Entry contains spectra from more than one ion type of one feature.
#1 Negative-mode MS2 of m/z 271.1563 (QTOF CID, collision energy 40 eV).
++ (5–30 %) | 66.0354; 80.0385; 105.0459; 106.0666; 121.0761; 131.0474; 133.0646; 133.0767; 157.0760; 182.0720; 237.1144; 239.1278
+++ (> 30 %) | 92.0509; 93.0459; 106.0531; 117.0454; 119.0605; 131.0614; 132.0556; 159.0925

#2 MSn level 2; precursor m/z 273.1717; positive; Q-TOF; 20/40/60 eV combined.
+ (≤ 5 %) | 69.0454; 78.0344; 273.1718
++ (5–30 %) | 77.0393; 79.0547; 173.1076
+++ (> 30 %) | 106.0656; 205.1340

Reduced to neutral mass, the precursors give 272.1636 from 271.1563 as [M-H]-, 272.1644 from 273.1717 as [M+H]+.
1. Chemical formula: C15H20N4O
2. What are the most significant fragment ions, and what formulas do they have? from the [M-H]- precursor, 159.0925 C10H11N2-; 119.0605 C7H7N2-; 117.0454 C7H5N2-; 93.0459 C5H5N2-; 92.0509 C6H6N-
3. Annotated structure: COC1CC(c2ncc[nH]2)N(Cc2cncc(C)c2)C1
